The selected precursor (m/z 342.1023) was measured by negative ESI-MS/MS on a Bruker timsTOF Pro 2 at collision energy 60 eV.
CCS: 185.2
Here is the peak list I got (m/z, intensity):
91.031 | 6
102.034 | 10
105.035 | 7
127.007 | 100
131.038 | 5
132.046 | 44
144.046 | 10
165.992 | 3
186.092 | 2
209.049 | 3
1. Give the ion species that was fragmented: [M-H]-
2. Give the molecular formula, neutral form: C18H18ClN3O2
3. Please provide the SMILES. CC(C)C(C(=O)Nc1cncc(Cl)c1)N1Cc2ccccc2C1=O
